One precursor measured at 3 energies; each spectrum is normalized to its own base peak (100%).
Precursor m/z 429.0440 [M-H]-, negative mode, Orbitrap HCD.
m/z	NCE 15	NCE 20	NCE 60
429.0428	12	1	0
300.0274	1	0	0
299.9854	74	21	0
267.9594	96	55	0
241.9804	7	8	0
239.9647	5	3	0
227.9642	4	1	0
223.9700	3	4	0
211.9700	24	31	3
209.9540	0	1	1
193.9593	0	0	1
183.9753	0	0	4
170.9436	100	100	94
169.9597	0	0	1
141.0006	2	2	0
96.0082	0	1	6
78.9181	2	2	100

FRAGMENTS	299.9854 C11H11BrNO4-; 267.9594 C10H7BrNO3-; 211.9700 C8H7BrNO-; 170.9436 C6H4BrO-
FORMULA	C20H19BrN2O4
SMILES	COC(=O)C(Cc1c[nH]c2ccccc12)NC(=O)COc1ccc(Br)cc1
